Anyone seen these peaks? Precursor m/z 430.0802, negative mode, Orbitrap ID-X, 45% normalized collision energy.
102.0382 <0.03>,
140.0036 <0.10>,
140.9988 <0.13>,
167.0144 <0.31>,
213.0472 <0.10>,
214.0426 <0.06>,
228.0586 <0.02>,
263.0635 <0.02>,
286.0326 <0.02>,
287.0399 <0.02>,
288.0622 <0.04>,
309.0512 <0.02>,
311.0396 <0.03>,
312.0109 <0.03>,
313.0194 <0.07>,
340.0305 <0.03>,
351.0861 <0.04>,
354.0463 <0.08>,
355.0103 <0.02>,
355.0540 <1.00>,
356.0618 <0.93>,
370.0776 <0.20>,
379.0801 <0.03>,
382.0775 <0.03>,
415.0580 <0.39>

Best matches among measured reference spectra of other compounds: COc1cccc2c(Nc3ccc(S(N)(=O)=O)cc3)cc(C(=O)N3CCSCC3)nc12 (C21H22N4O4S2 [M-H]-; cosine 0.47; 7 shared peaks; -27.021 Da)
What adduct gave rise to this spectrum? [M-H]-
exact_mass_neutral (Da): 431.0871
So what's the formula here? C21H19ClFN3O2S
Major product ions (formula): 415.0580 C20H15ClFN3O2S-; 382.0775 C20H14ClFN3O2-; 370.0776 C19H17ClN3OS-; 356.0618 C18H12ClFN3O2-; 354.0463 C18H13ClN3OS-; 340.0305 C17H8ClFN3O2-; 313.0194 C16H7ClFN2O2-; 311.0396 C17H9ClFN2O-
Resolved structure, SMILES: COc1ccc(Nc2c(C(=O)N3CCSCC3)cnc3ccc(F)cc23)cc1Cl
